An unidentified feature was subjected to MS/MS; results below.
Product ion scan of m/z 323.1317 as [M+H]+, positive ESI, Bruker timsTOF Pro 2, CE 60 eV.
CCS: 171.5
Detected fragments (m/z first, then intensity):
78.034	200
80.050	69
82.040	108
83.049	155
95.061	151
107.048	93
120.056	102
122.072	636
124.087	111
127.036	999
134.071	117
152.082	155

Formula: C15H16F2N4O2
Smiles: O=C(Cc1cc(F)ccc1F)NCC1CCOC1c1ncn[nH]1
